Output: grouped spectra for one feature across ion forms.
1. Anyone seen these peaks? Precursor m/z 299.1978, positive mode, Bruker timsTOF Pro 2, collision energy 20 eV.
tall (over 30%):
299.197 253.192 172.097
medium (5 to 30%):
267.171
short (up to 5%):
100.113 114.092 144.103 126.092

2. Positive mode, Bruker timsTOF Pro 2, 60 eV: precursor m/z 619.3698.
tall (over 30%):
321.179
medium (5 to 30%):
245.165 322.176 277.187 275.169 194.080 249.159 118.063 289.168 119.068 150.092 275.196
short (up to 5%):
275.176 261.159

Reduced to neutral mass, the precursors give 298.1905 from 299.1978 as [M+H]+; 298.1903 from 619.3698 as [2M+Na]+.
{"formula": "C15H26N2O4", "fragments": "from the [M+H]+ precursor, 267.171 C14H23N2O3+; 253.192 C14H25N2O2+; 172.097 C8H14NO3+", "smiles": "COCC1(C(=O)O)CCCN1CC(=O)N1CCCCCC1"}
